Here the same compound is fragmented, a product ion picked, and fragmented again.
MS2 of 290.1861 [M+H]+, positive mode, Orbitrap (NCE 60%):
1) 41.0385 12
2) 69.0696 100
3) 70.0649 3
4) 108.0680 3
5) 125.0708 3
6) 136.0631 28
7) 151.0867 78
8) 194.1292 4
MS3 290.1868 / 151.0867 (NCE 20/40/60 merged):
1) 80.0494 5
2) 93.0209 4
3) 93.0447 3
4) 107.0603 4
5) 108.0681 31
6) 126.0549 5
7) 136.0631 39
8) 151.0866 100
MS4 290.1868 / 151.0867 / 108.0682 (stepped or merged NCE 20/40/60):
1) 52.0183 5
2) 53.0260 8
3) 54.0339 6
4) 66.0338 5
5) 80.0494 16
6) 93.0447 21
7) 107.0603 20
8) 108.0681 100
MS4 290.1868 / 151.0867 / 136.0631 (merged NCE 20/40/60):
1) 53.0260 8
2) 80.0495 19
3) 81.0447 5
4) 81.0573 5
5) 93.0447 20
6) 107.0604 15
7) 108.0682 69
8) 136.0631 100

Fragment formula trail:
C16H24N3O2+, minus C8H13NO gives C8H11N2O+, minus C2H3O gives C6H8N2+
C16H24N3O2+, minus C8H13NO gives C8H11N2O+, minus CH3 gives C7H8N2O+
formula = C16H23N3O2
smiles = COc1ccc(N2CCN(C(=O)C3CCCC3)CC2)nc1
